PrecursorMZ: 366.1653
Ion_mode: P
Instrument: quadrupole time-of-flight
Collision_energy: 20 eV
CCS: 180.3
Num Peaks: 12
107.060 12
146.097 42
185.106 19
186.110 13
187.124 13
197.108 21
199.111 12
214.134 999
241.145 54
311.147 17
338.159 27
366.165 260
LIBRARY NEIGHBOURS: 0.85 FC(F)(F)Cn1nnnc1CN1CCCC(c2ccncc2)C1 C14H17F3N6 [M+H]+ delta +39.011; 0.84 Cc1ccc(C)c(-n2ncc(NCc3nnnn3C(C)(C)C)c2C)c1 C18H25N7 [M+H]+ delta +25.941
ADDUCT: [M+H]+
FORMULA: C16H18F3N7
GROUPS: benzene ring, pyrazole, trifluoromethyl
SMILES: c1(CC)c(NCc2nnnn2CC(F)(F)F)cnn1-c1ccccc1C
NAME: 5-ethyl-1-(2-methylphenyl)-N-{[1-(2,2,2-trifluoroethyl)-1H-1,2,3,4-tetrazol-5-yl]methyl}-1H-pyrazol-4-amine
